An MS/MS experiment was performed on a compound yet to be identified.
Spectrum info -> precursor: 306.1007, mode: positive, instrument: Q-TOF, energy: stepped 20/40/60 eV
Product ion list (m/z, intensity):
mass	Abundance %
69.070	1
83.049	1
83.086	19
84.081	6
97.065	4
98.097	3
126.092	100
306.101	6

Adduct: [M+H]+
Formula: C15H16ClN3O2
Name: 1-[3-(3-chlorophenyl)-1,2,4-oxadiazole-5-carbonyl]-4-methylpiperidine
Smiles: CC1CCN(C(=O)c2nc(-c3cccc(Cl)c3)no2)CC1
